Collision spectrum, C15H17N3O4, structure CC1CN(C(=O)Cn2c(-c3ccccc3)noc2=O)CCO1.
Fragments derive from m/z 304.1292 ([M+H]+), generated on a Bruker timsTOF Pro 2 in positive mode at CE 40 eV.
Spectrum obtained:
s, over 30%: 131.0607 [C8H7N2+], 114.0915 [C6H12NO+] | m, 5 to 30%: 77.0385 [C6H5+], 210.0741, 149.0580, 172.0571, 129.0516 [C4H7N3O2+], 100.0759 [C5H10NO+], 81.0334 [C5H5O+], 133.0769 [C8H9N2+], 150.0530, 168.0633, 92.0493 [C6H6N+]
